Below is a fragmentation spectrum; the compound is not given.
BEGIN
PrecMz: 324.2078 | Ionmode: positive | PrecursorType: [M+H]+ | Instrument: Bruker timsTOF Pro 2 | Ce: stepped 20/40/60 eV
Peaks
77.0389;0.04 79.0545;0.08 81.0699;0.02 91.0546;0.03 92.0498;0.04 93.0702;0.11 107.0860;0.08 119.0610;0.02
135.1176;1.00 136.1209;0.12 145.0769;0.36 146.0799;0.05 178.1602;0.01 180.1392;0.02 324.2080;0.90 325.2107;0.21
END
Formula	C20H25N3O
Smiles	CC(NC(=O)C12CC3CC(CC(C3)C1)C2)c1nc2ccccc2[nH]1
